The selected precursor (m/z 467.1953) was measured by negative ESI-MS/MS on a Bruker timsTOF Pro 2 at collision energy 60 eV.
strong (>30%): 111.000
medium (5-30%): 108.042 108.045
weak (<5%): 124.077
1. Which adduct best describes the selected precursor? [M+HCOO]-
2. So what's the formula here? C22H31ClN2O4
3. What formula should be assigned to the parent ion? C23H32ClN2O6-
4. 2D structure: COc1ccc(Cl)cc1C(=O)N1CCC(C(=O)NC2C(C)C(OC)C2(C)C)CC1
